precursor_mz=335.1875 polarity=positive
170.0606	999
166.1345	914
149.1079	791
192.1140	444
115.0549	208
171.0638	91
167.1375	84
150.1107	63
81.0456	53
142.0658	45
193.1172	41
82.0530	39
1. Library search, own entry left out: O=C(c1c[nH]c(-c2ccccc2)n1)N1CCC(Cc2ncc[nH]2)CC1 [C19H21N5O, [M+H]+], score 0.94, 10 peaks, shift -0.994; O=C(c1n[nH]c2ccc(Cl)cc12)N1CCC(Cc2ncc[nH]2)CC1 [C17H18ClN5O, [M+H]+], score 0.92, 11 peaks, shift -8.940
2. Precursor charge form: [M+H]+
3. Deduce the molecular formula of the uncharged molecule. C20H22N4O
4. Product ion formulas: 170.0606 C11H8NO+, 166.1345 C9H16N3+, 149.1079 C9H13N2+
5. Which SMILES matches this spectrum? O=C(c1ccc(-c2ccccc2)[nH]1)N1CCC(Cc2ncc[nH]2)CC1
6. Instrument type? Bruker timsTOF Pro 2
7. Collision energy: 40 eV
8. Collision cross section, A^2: 185.6
